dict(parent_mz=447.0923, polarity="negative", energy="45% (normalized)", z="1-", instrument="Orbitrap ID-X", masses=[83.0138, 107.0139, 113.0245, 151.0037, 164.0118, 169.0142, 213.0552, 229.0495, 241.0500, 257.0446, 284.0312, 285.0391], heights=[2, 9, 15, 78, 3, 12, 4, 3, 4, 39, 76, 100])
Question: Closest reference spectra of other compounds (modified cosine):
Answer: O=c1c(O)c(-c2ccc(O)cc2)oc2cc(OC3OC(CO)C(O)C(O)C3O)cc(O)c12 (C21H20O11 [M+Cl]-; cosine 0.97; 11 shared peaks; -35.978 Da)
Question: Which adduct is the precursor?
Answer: [M-H]-
Question: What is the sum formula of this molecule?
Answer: C21H20O11
Question: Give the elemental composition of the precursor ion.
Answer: C21H19O11-
Question: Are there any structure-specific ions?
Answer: 151.0037 = flavonoid A-ring RDA ion (1,3A-), 113.0245 = hexuronic-acid or hexose ring fragment
Question: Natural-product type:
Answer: Shikimates and Phenylpropanoids > Flavonoids
Question: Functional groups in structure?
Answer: phenol; alcohol; glycoside; benzene ring
Question: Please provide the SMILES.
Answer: O=c1c(OC2OC(CO)C(O)C(O)C2O)c(-c2ccc(O)cc2)oc2cc(O)cc(O)c12
